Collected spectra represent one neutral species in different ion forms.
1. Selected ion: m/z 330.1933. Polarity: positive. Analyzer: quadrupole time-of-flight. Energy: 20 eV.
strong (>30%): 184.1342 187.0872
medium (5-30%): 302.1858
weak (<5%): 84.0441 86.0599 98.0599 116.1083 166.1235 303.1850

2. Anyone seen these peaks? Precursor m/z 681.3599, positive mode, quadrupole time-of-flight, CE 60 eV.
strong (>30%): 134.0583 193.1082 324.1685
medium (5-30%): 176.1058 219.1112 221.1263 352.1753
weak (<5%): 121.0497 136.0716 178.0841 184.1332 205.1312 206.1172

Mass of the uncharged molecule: 329.1860 from 330.1933 as [M+H]+, 329.1853 from 681.3599 as [2M+Na]+.
Formula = C17H23N5O2
Fragments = from the [2M+Na]+ precursor, 352.1753 C17H23N5NaO2+; 134.0583 C6H9NNaO+
Smiles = CC(C)(O)C1CN(C(=O)CCCn2nnc(-c3ccccc3)n2)C1
